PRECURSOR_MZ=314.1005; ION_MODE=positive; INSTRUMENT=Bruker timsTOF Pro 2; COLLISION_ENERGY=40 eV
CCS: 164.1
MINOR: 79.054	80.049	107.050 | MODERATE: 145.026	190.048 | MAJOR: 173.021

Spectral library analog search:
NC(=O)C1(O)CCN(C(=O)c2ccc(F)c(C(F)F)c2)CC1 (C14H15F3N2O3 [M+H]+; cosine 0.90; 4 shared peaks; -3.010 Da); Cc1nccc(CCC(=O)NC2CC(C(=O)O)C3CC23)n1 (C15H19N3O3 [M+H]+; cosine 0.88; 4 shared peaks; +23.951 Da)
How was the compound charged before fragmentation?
[M+H]+
Neutral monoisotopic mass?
313.0926
Identify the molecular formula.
C15H14F3NO3
Note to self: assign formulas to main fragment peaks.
190.048 C8H7F3NO+; 173.021 C8H4F3O+; 145.026 C7H4F3+
Give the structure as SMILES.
O=C(O)C1CC2CCC1N2C(=O)c1ccc(C(F)F)cc1F
